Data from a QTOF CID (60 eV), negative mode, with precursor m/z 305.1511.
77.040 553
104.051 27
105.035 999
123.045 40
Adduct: [M-H]-
Formula: C16H22N2O4
Fragments: 123.045 C7H7O2-, 105.035 C7H5O-, 77.040 C6H5-
Smiles: CC1(C)NC(=O)CCC1NC(=O)COc1ccc(CO)cc1
